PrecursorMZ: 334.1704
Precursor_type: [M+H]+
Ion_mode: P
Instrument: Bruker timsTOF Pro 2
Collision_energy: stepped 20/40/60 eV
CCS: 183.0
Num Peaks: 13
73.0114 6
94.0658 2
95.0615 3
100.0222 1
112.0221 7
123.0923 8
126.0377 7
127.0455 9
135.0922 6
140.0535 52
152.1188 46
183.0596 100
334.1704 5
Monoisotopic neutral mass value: 333.1623
Parent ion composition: C16H24N5OS+
Identify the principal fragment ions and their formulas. 183.0596 C8H11N2OS+; 152.1188 C8H14N3+; 140.0535 C7H10NS+; 135.0922 C8H11N2+; 127.0455 C6H9NS+; 126.0377 C6H8NS+; 123.0923 C7H11N2+; 112.0221 C5H6NS+
What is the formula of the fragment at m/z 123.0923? C7H11N2+
From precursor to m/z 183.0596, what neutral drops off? C8H13N3
Top-ranked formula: C16H23N5OS
Count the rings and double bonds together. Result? 8
Annotated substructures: urea; pyrrolidine; pyrazole; thiazole
Write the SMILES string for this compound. Cc1cnc(C(C)CNC(=O)N2CCC(c3cnn(C)c3)C2)s1
Compound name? N-[2-(5-methyl-1,3-thiazol-2-yl)propyl]-3-(1-methyl-1H-pyrazol-4-yl)pyrrolidine-1-carboxamide
